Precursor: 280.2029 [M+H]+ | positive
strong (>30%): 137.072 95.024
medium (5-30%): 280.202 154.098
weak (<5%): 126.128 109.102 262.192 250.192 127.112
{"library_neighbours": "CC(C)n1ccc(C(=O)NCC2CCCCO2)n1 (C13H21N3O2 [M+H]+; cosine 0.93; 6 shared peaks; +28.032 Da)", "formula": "C15H25N3O2", "fragments": "154.098 C7H12N3O+, 137.072 C7H9N2O+, 126.128 C8H16N+, 109.102 C8H13+, 95.024 C4H3N2O+", "smiles": "CCCn1cc(C(=O)NCC2CCOC2C(C)C)cn1", "instrument": "Bruker timsTOF Pro 2", "collision_energy": "stepped 20/40/60 eV", "ccs": "171.0"}
